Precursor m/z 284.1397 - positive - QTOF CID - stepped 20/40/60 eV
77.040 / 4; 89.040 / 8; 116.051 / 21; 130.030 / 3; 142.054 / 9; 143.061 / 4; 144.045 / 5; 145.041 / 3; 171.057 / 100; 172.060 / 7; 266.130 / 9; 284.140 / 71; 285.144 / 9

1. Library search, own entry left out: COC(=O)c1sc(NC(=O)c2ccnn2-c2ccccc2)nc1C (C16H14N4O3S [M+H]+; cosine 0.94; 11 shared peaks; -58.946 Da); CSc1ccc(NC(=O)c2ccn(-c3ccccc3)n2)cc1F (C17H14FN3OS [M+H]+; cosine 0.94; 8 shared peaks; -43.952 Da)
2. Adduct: [M+H]+
3. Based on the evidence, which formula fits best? C16H17N3O2
4. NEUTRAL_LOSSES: H2O (water) to 266.130
5. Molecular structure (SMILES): O=C(c1ccnn1-c1ccccc1)N1CC(O)C2(CC2)C1
